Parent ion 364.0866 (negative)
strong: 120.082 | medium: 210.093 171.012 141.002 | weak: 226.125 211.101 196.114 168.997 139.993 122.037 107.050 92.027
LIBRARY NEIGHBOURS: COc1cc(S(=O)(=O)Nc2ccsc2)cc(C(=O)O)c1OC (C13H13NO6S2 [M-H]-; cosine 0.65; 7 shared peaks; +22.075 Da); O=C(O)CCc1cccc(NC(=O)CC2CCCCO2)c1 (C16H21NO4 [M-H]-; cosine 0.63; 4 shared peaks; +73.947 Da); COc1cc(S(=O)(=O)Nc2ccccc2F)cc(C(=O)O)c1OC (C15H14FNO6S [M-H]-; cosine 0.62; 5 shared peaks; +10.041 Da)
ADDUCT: [M-H]-
CANDIDATE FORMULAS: C11H25Cl2N3O4S (-1.1 ppm), C17H19NO6S (+1.6 ppm), C13H18F3N5S2 (-4.6 ppm), C12H17F2N5O4S (-8.4 ppm), C10H11F4N9O2 (-9.1 ppm); 113 CHNOPSFCl formulas within 10 ppm
FORMULA: C17H19NO6S
FRAGMENTS: 171.012 C7H7O3S-; 120.082 C8H10N-; 107.050 C7H7O-
SMILES: COc1cc(S(=O)(=O)N(C)c2cccc(C)c2)cc(C(=O)O)c1OC
INSTRUMENT: Bruker timsTOF Pro 2
COLLISION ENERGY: 40 eV
CCS: 182.1
